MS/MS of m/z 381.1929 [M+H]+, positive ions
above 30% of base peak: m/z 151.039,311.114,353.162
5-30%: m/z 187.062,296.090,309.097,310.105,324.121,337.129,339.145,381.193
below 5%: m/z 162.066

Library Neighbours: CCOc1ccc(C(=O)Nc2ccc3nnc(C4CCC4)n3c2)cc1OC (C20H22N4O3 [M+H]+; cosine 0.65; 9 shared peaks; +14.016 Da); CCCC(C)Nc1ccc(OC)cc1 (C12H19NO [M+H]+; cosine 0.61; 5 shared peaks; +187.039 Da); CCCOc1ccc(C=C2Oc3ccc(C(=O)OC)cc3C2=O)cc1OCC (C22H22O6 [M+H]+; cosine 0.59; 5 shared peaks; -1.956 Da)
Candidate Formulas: C10H27ClF2N8O3 (-1.7 ppm), C21H24N4O3 (+2.1 ppm), C13H25F5N4O3 (+2.5 ppm), C12H29N8O2PS (-4.1 ppm), C14H29FN6OS2 (+7.3 ppm); 69 CHNOPSFCl formulas within 10 ppm
Formula: C21H24N4O3
Precursor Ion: C21H25N4O3+
Fragments: 353.162 C19H21N4O3+, 339.145 C18H19N4O3+, 311.114 C16H15N4O3+, 296.090 C15H12N4O3+, 151.039 C8H7O3+
Rdbe: 12
Smiles: COc1cc(C(=O)Nc2ccc3nnc(C4CCC4)n3c2)ccc1OC(C)C
Instrument: Bruker timsTOF Pro 2
Collision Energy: 40 eV
Ccs: 206.1
